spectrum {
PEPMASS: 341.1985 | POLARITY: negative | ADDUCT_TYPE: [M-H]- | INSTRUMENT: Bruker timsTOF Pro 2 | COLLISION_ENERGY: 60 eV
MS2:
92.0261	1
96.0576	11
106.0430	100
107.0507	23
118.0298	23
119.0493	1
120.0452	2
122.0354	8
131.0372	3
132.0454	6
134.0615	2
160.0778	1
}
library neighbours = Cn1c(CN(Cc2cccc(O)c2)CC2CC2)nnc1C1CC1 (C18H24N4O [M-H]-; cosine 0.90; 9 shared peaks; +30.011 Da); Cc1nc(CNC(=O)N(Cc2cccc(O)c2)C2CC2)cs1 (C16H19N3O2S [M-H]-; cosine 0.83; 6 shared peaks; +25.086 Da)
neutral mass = 342.2056
candidate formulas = C19H26N4O2 (+0.6 ppm), C14H29F3N4S (-2.1 ppm), C11H30N6O4S (+2.5 ppm), C13H28F2N4O4 (-6.1 ppm), C16H30N4O2S (-9.3 ppm); 32 CHNOPSFCl formulas within 10 ppm
formula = C19H26N4O2
precursor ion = C19H25N4O2-
smiles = c1(O)cccc(CN(C(=O)Nc2cc(C)nn2C(C)(C)C)C2CC2)c1
